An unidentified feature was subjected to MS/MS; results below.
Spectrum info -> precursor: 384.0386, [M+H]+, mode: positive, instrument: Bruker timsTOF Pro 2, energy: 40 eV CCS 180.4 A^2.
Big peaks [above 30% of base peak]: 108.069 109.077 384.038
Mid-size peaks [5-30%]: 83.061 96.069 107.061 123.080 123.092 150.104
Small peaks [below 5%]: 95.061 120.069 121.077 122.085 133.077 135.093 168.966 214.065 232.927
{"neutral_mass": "383.0303", "precursor_ion": "C15H19BrN3O2S+", "fragments": "150.104 C8H12N3+, 123.092 C7H11N2+, 122.085 C7H10N2+, 109.077 C6H9N2+, 108.069 C6H8N2+, 107.061 C6H7N2+, 96.069 C5H8N2+, 83.061 C4H7N2+", "formula": "C15H18BrN3O2S", "rdbe": "8", "groups": "sulfonamide; benzene ring; pyrrolidine; imidazole; aryl bromide", "smiles": "Cc1ccc(S(=O)(=O)N2CCC(c3nccn3C)C2)cc1Br"}
